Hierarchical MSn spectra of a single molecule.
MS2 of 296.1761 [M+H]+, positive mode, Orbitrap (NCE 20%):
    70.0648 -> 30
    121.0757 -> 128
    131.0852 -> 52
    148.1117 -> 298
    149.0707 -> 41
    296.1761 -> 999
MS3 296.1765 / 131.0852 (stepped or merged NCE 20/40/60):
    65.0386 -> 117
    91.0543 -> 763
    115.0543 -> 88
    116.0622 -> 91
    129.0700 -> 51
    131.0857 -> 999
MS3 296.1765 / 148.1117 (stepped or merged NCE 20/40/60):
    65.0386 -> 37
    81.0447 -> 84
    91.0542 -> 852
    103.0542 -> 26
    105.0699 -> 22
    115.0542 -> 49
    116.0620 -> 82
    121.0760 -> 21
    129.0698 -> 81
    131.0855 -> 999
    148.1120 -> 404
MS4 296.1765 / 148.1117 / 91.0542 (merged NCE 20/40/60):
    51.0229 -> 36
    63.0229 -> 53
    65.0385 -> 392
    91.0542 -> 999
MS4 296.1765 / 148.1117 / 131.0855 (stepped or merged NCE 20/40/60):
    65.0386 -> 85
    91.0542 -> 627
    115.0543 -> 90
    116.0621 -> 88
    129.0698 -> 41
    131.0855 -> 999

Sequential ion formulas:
C18H22N3O+, minus C8H11N3O gives C10H11+
C18H22N3O+, minus C8H8N2O gives C10H14N+, minus C3H7N gives C7H7+
C18H22N3O+, minus C8H8N2O gives C10H14N+, minus H3N gives C10H11+
Formula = C18H21N3O
Smiles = O=C(C1CCc2[nH]ncc2C1)N1CCCC1c1ccccc1
